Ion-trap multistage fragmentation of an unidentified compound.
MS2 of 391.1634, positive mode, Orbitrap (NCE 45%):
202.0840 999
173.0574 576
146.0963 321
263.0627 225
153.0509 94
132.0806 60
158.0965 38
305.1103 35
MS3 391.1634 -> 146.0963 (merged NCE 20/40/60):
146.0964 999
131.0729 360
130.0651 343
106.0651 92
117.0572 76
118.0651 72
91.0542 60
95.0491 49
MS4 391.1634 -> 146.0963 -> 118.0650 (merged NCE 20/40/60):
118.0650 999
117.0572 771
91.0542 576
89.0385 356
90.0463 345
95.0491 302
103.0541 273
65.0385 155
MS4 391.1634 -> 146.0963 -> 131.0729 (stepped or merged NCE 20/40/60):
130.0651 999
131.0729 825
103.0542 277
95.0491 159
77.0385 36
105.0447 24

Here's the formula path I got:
C21H22F3N2O2+ -(C11H10F3NO2)-> C10H12N+ -(C2H4)-> C8H8N+
C21H22F3N2O2+ -(C11H10F3NO2)-> C10H12N+ -(CH3)-> C9H9N+
1. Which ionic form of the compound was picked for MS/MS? [M+H]+
2. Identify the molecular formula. C21H21F3N2O2
3. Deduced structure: O=C1Nc2ccccc2C2(CCN(CCc3ccc(C(F)(F)F)cc3)CC2)O1
